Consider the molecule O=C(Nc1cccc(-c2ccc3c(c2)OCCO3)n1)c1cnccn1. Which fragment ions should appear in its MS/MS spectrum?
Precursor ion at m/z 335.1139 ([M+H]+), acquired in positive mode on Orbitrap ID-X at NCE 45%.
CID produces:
(81.0444;10) [C4H5N2+]  (97.0393;26)  (125.0342;6)  (156.0441;6) [C10H6NO+]  (184.0392;2) [C11H6NO2+]  (199.0500;6) [C11H7N2O2+]  (204.0655;2)  (212.0706;30) [C13H10NO2+]  (227.0448;2) [C12H7N2O3+]  (230.0812;35)  (255.0764;100) [C14H11N2O3+]  (261.0773;4) [C15H9N4O+]  (317.1036;5) [C18H13N4O2+]  (335.1147;4) [C18H15N4O3+]
